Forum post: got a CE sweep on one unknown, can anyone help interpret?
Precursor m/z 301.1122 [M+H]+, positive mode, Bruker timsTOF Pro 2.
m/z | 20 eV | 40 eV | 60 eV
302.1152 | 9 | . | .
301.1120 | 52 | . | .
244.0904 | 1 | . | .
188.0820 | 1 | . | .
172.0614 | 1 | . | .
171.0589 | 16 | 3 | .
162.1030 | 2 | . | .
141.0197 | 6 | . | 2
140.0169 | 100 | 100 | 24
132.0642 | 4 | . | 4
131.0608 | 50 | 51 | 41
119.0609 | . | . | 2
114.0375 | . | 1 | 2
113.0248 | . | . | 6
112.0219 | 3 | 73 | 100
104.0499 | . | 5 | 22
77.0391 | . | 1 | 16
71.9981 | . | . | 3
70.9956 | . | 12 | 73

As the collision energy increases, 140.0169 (C6H6NOS+) gives way to 112.0219 (C5H6NS+) as the dominant ion.
1. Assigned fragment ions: 171.0589 C7H11N2OS+; 140.0169 C6H6NOS+; 131.0608 C8H7N2+; 112.0219 C5H6NS+; 77.0391 C6H5+
2. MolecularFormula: C15H16N4OS
3. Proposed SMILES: Cc1nc(C)c(C(=O)N(C)Cc2nc3ccccc3[nH]2)s1
